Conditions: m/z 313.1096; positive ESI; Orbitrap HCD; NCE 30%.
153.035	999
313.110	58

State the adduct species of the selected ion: [M+H]+. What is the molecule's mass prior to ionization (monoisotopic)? 312.1023. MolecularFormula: C16H13FN4O2. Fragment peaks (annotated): 153.035 C8H6FO2+. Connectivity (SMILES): COc1ccc(F)cc1C(=O)Nc1cccc(-c2ncn[nH]2)c1.
